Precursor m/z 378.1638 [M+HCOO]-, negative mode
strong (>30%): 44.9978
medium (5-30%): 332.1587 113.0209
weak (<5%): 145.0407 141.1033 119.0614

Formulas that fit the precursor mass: C18H21F2N3O (+1.0 ppm), C8H19F4N9O (+2.2 ppm), C16H26F2NO2P (-4.0 ppm); 17 CHNOPSFCl formulas within 5 ppm
Assigned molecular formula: C18H21F2N3O
Moieties: urea; benzene ring; aryl fluoride
What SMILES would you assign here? CC(C)(C)NC(=O)N1CCn2cccc2C1c1ccc(F)c(F)c1
MS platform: Orbitrap ID-X, MSn scans merged into one pseudo-MS2
Collision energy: stepped or merged NCE 15/20/40/60
